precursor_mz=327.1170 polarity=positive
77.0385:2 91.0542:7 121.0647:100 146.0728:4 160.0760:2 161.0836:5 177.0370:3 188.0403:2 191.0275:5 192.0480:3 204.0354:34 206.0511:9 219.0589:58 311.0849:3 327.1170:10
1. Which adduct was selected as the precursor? [M+H]+
2. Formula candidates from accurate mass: C13H13F3N6O (-1.7 ppm), C15H16F6O (-2.5 ppm), C18H18N2O2S (+2.5 ppm), C15H17ClF2N4 (-3.9 ppm); 31 CHNOPSFCl formulas within 5 ppm
3. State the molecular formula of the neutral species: C18H18N2O2S
4. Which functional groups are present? methoxy; aniline nitrogen; benzene ring; thiazole
5. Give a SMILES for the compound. COc1ccc(Nc2nc(Cc3cccc(OC)c3)cs2)cc1
6. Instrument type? Orbitrap ID-X
7. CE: NCE 45
